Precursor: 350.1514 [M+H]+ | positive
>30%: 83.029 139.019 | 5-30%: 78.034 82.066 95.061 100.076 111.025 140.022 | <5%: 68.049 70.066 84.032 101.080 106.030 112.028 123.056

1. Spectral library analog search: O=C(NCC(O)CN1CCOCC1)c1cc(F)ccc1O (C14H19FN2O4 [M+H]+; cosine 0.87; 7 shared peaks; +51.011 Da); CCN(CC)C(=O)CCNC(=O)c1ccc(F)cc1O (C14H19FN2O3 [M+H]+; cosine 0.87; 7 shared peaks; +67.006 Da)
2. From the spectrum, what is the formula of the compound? C17H20FN3O4
3. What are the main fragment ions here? 139.019 C7H4FO2+; 100.076 C5H10NO+; 83.029 C5H4F+
4. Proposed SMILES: C(C)(C)c1noc(C2(NC(=O)c3cccc(F)c3O)CCOCC2)n1
5. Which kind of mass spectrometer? Bruker timsTOF Pro 2
6. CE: 60 eV
7. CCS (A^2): 178.5
